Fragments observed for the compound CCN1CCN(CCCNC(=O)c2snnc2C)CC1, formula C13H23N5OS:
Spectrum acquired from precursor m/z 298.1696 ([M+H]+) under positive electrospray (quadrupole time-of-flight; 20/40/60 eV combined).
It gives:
m/z;Intensität
270.1631;102
156.0483;600
155.1549;1000
128.0168;79
127.1233;438
125.1075;82
101.0422;114
98.9904;490
84.0807;267
70.9951;126
70.0654;124
